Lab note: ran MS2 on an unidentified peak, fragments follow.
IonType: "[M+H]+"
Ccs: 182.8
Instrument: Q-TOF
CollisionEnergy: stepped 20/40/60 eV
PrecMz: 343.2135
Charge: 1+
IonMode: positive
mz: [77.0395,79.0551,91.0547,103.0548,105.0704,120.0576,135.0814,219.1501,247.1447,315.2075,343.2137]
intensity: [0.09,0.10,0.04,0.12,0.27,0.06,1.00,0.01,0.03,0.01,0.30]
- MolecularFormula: C19H26N4O2
- Enter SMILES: C1(C(C)C(=O)Nc2nnn(CCc3ccc(OC)cc3)c2CC)CC1
